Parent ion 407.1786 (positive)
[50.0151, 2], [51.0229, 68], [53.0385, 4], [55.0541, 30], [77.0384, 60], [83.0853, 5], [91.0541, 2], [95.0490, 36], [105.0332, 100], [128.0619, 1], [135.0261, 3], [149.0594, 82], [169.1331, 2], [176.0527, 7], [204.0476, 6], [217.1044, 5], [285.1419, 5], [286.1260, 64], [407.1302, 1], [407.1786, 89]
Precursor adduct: [M+H]+
Neutral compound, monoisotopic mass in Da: 406.1715
Which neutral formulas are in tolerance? C24H26N2O2S (-0.4 ppm), C10H31N8O3PS2 (+3.7 ppm), C18H28ClF5O2 (+3.8 ppm); 68 CHNOPSFCl formulas within 5 ppm
Formula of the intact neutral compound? C24H26N2O2S
Major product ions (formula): 286.1260 C17H20NOS+, 285.1419 C17H21N2S+, 204.0476 C11H10NOS+, 105.0332 C7H5O+, 83.0853 C6H11+, 77.0384 C6H5+, 55.0541 C4H7+, 53.0385 C4H5+
Key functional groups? alcohol, benzene ring, thiazole
Can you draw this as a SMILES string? O=C(N=c1scc(-c2ccc(C3CCCCC3)cc2)n1CCO)c1ccccc1
MS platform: Orbitrap ID-X, MSn scans merged into one pseudo-MS2
Collision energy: stepped or merged NCE 20/40/45/60
